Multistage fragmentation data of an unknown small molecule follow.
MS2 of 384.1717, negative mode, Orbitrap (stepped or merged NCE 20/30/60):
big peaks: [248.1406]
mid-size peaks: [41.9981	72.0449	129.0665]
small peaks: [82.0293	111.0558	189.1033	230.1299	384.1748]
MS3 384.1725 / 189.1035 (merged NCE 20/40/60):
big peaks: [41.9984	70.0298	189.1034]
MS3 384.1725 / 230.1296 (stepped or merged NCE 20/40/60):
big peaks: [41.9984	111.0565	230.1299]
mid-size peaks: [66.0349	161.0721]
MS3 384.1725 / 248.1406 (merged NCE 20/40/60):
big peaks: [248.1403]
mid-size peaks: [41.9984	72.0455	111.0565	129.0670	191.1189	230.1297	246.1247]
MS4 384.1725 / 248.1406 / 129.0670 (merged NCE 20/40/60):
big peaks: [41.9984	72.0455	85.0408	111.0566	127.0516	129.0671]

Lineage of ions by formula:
C21H23FN3O3-, minus C10H10FNO2 gives C11H13N2O-
C21H23FN3O3-, minus C8H7FO2 gives C13H16N3O-
C21H23FN3O3-, minus C8H5FO gives C13H18N3O2-, minus C8H9N gives C5H9N2O2-
1. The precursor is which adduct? [M-H]-
2. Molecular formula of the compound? C21H24FN3O3
3. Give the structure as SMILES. c1(CNC(=O)C2CC(O)CN2C(=O)Cc2ccccc2F)ccncc1CC
